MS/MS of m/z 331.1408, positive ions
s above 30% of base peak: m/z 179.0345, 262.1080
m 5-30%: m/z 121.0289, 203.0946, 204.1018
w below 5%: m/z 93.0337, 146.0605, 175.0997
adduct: [M+H]+
formula: C16H18N4O4
precursor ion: C16H19N4O4+
smiles: O=C(O)COc1ccc(C(=O)N2CCCC2Cn2cncn2)cc1
name: 2-(4-{2-[(1H-1,2,4-triazol-1-yl)methyl]pyrrolidine-1-carbonyl}phenoxy)acetic acid
instrument: Bruker timsTOF Pro 2
collision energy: 40 eV
ccs: 178.8
